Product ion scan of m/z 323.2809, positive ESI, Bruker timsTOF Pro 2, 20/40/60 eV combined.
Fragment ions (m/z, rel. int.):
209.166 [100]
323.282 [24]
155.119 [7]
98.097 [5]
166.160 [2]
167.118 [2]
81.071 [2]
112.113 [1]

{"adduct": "[M+H]+", "neutral_mass": "322.2733", "candidate_formulas": "C18H34N4O (+1.1 ppm), C15H35FN4O2 (-2.4 ppm), C11H31FN10 (+5.9 ppm)", "formula": "C18H34N4O", "fragments": "209.166 C12H21N2O+, 155.119 C8H15N2O+, 98.097 C6H12N+", "smiles": "CC(NC(=O)NC1CCCCC1N)C1CCCN(C2CCC2)C1", "name": "rac-3-[(1R,2R)-2-aminocyclohexyl]-1-[1-(1-cyclobutylpiperidin-3-yl)ethyl]urea"}
